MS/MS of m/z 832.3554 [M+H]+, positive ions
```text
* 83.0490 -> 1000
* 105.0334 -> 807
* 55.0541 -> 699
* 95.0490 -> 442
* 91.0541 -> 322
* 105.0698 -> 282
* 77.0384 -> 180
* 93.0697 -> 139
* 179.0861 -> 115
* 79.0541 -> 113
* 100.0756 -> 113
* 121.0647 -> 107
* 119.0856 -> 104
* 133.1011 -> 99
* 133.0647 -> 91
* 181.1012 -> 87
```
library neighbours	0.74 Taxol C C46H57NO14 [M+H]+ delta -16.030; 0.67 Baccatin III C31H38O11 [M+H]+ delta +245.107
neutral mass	831.3466
formula	C45H53NO14
class	Prenol lipids / Diterpenoids
smiles	CC=C(C)C(=O)NC(c1ccccc1)C(O)C(=O)OC1CC2(O)C(OC(=O)c3ccccc3)C3C4(OC(C)=O)COC4CC(O)C3(C)C(=O)C(OC(C)=O)C(=C1C)C2(C)C
name	Cephalomannine
main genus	Taxus
instrument	Orbitrap ID-X
collision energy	60% (normalized)
